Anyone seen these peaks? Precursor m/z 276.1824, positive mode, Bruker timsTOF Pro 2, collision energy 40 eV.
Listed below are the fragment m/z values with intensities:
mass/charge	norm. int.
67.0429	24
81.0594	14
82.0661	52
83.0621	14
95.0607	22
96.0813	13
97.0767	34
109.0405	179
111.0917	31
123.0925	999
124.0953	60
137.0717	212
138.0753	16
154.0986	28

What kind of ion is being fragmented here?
[M+H]+
Molecule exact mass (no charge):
275.1746
What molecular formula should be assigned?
C14H21N5O
Double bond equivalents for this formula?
7
Identify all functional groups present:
amide; pyrazole
Inferred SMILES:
CCn1ncc(C(=O)NC(C)c2c(C)n[nH]c2C)c1C
Compound:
N-[1-(3,5-dimethyl-1H-pyrazol-4-yl)ethyl]-1-ethyl-5-methyl-1H-pyrazole-4-carboxamide
